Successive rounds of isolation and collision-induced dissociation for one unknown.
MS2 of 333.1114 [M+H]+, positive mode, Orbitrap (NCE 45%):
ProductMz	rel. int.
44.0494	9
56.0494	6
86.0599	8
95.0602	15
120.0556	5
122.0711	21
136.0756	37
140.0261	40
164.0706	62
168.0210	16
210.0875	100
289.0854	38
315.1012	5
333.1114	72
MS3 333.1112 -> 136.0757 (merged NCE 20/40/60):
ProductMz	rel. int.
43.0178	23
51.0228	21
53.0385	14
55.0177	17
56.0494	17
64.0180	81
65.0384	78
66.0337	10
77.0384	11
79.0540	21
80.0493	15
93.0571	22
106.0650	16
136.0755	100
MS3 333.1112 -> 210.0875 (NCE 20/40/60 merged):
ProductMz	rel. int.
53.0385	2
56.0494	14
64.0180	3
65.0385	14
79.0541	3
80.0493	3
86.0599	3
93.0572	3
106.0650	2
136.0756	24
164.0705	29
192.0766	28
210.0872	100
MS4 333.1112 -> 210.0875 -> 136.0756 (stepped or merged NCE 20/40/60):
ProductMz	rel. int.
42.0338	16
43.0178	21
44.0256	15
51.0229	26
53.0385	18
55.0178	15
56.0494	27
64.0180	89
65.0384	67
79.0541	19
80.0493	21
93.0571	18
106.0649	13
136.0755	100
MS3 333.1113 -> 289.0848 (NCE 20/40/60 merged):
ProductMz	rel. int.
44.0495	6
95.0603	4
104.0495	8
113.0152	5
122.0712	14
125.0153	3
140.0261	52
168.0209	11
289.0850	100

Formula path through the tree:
C16H18ClN4O2+ -(C8H8ClN3O)-> C8H10NO+
C16H18ClN4O2+ -(C2H4O)-> C14H14ClN4O+
FORMULA	C16H17ClN4O2
SMILES	Cc1ccc(NC(=O)c2ccc(N3CCOCC3)nn2)cc1Cl
